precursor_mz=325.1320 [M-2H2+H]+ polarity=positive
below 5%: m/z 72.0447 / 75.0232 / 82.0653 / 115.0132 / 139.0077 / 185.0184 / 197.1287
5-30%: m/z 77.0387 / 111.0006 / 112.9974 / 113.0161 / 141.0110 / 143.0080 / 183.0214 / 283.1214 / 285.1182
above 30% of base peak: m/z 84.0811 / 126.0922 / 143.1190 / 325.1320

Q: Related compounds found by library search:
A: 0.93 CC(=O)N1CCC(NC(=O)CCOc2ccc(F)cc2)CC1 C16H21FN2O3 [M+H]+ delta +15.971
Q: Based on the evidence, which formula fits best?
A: C14H24N4O3S
Q: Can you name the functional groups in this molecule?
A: amide; sulfone; piperidine
Q: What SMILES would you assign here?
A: CCn1c(C)nnc1S(=O)(=O)CC(=O)N1C(C)CCCC1C
Q: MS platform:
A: Bruker timsTOF Pro 2
Q: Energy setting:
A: stepped 20/40/60 eV
Q: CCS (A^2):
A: 171.1
